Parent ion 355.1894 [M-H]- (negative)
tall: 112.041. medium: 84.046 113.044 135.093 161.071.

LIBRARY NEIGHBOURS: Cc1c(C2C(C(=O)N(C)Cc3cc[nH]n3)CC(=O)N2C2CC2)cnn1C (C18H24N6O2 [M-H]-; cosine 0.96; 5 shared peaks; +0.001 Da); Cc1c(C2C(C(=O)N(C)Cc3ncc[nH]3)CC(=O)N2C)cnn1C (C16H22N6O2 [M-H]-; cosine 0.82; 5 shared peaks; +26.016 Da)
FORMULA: C18H24N6O2
RDBE: 10
SMILES: Cc1c(C2C(C(=O)N(C)Cc3ncc[nH]3)CC(=O)N2C2CC2)cnn1C
INSTRUMENT: Bruker timsTOF Pro 2
COLLISION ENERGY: 40 eV
CCS: 183.0
